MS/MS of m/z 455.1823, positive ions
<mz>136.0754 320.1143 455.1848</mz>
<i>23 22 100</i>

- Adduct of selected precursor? [M+H]+
- Candidate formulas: C25H22N6O3 (-0.7 ppm), C16H24FN10O3P (-0.9 ppm), C20H31ClF3N2O2P (-3.0 ppm), C12H26F4N8O4S (+3.6 ppm), C19H32ClF5O2S (+4.1 ppm); 121 CHNOPSFCl formulas within 5 ppm
- what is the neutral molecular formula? C25H22N6O3
- Write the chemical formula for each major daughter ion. 320.1143 C17H14N5O2+, 136.0754 C8H10NO+
- How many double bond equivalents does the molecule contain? 18
- Chemical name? Tirabrutinib
- Assigned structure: CC#CC(=O)N1CCC(n2c(=O)n(-c3ccc(Oc4ccccc4)cc3)c3c(N)ncnc32)C1
- Instrument: Orbitrap ID-X
- Which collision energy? NCE 20%
